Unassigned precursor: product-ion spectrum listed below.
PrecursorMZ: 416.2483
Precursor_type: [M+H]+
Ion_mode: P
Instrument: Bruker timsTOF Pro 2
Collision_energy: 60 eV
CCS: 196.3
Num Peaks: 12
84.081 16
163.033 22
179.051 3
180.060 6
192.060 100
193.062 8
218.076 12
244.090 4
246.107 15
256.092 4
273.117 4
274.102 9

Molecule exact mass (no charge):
415.2406
Annotated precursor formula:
C22H34N5OS+
Main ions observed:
192.060 C9H10N3S+; 163.033 C8H7N2S+; 84.081 C5H10N+
Note: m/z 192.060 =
C9H10N3S+
What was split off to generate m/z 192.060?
C13H24N2O
Characteristic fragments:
84.081 = tetrahydropyridinium (piperidine type)
Empirical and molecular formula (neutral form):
C22H33N5OS
RDBE:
9
Which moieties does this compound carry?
amide; tertiary amine; aniline nitrogen; piperidine; pyrrolidine; thiophene; pyrimidine
Suggested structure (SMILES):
C(=O)(NC1CN(C(C)C)CC1C)C1CCN(c2ncnc3sc(C)c(C)c23)CC1
